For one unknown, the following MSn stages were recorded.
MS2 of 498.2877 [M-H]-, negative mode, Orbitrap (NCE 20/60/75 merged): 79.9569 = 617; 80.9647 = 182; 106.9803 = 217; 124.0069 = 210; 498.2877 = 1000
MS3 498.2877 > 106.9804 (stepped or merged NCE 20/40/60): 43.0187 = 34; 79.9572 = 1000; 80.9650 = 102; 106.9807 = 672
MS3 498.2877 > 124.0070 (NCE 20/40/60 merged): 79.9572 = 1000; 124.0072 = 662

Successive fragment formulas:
C26H44NO6S- -(C24H41NO3)-> C2H3O3S-
C26H44NO6S- -(C24H38O3)-> C2H6NO3S-
{"formula": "C26H45NO6S", "class": "Bile acids, alcohols and derivatives", "smiles": "CC(CCC(=O)NCCS(=O)(=O)O)C1CCC2C3CCC4CC(O)CCC4(C)C3CC(O)C12C", "name": "Taurodeoxycholic acid"}
